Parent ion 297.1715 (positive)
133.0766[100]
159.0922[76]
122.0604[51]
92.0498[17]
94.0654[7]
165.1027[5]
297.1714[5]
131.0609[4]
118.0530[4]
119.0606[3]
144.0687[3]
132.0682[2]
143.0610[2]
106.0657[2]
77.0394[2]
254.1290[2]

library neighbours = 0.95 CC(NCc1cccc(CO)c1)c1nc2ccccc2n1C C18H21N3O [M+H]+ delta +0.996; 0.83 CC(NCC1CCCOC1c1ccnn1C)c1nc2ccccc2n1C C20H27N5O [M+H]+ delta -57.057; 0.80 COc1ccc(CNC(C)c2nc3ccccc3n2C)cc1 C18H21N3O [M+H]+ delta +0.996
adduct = [M+H]+
neutral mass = 296.1637
candidate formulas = C17H20N4O (+1.7 ppm), C14H26F2O2S (+7.0 ppm), C13H26ClFN2O2 (-8.3 ppm); 20 CHNOPSFCl formulas within 10 ppm
formula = C17H20N4O
fragments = 159.0922 C10H11N2+; 133.0766 C8H9N2+; 122.0604 C7H8NO+; 94.0654 C6H8N+; 92.0498 C6H6N+
smiles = COc1ccc(CNC(C)c2nc3ccccc3n2C)cn1
instrument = Bruker timsTOF Pro 2
collision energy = 20/40/60 eV combined
ccs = 162.5
